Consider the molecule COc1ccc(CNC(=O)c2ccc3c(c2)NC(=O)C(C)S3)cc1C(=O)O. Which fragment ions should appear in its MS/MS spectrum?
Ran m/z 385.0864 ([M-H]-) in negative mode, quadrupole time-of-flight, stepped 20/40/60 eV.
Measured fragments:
big peaks [30-100%] | 341.097
mid-size peaks [5-30%] | 313.102; 177.025; 385.087; 132.999
small peaks [0-5%] | 287.086; 297.070; 219.023; 193.008; 123.014
CCS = 190.1
